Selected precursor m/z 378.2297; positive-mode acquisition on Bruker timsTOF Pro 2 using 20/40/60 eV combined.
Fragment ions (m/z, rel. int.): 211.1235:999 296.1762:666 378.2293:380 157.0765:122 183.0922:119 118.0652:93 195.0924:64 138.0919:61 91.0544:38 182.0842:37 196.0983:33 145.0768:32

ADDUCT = [M+H]+
NEUTRAL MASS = 377.2216
PRECURSOR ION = C22H28N5O+
FORMULA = C22H27N5O
RDBE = 12
GROUPS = amide; benzene ring; piperidine; imidazole
SMILES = Cc1nccn1CCCC(=O)N1CCCCC1c1nc(-c2ccccc2)c[nH]1
